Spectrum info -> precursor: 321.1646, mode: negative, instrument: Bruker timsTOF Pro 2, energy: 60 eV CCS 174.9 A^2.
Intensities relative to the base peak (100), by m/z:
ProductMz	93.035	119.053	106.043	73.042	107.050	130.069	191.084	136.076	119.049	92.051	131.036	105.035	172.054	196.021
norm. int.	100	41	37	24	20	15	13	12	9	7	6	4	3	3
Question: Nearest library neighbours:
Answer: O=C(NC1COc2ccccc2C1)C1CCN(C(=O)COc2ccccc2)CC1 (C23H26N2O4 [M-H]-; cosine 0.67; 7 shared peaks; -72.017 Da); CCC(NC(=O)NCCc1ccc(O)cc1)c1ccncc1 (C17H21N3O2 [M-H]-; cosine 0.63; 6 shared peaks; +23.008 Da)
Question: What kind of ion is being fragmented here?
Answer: [M-H]-
Question: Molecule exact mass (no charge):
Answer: 322.1715
Question: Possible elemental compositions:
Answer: C17H26N2O2S (+1.2 ppm), C12H21F3N6O (-3.2 ppm), C12H27ClN6S (+3.8 ppm), C13H22N8S (+9.5 ppm); 28 CHNOPSFCl formulas within 10 ppm
Question: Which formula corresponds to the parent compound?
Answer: C17H26N2O2S
Question: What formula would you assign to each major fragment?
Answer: 130.069 C6H12NS-, 107.050 C7H7O-, 106.043 C7H6O-, 93.035 C6H5O-, 73.042 C2H5N2O-
Question: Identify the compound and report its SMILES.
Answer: C(C)SC1CCC(N(C)C(=O)NCCc2ccc(O)cc2)C1
